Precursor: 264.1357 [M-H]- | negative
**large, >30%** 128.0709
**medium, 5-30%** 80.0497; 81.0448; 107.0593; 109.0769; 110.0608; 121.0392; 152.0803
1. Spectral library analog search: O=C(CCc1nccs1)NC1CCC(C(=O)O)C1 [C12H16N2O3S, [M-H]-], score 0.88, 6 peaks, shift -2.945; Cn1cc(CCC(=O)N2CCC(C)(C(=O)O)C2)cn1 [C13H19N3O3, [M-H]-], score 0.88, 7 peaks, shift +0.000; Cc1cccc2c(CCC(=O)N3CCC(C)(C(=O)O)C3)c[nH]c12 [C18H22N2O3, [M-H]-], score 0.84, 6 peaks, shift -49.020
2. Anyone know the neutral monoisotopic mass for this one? 265.1426
3. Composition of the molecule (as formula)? C13H19N3O3
4. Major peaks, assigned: 128.0709 C6H10NO2-; 81.0448 C4H5N2-; 80.0497 C5H6N-
5. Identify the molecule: rac-(1R,2S)-2-[3-(1-methyl-1H-pyrazol-4-yl)propanamido]cyclopentane-1-carboxylic acid
6. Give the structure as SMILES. Cn1cc(CCC(=O)NC2CCCC2C(=O)O)cn1
7. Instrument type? Bruker timsTOF Pro 2
8. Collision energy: 60 eV
9. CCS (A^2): 160.8
